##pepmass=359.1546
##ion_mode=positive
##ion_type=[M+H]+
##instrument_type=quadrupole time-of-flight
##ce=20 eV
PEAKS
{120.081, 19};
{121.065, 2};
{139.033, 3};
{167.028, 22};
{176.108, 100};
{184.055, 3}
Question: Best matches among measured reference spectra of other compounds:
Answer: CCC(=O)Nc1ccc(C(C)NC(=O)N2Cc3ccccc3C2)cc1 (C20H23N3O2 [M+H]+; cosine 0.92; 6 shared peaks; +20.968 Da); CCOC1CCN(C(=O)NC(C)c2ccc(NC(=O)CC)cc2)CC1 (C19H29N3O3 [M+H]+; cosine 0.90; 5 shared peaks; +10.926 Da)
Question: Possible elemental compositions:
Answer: C18H22N4O2S (+2.7 ppm), C14H22N4O7 (-4.3 ppm), C15H26N4O2S2 (-6.7 ppm), C17H21F3N2O3 (-8.7 ppm); 76 CHNOPSFCl formulas within 10 ppm
Question: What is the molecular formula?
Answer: C18H22N4O2S
Question: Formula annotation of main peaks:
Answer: 176.108 C11H14NO+; 167.028 C7H7N2OS+; 120.081 C8H10N+
Question: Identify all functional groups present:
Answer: amide, thioether, benzene ring, pyrimidine
Question: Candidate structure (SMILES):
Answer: c1ccnc(SC(C)C(=O)NC(C)c2ccc(NC(=O)CC)cc2)n1
